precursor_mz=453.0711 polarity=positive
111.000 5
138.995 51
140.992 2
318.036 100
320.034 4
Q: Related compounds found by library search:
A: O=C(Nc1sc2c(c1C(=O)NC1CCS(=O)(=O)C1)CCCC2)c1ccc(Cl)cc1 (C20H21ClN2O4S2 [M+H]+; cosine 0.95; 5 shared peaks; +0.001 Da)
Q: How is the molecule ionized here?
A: [M+H]+
Q: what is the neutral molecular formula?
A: C20H21ClN2O4S2
Q: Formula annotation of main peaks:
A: 318.036 C16H13ClNO2S+, 111.000 C6H4Cl+
Q: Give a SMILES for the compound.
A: c1ccc(Cl)c(C(=O)Nc2sc3c(c2C(=O)NC2CCS(=O)(=O)C2)CCCC3)c1
Q: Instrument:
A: Bruker timsTOF Pro 2
Q: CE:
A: 20/40/60 eV combined
Q: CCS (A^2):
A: 205.9
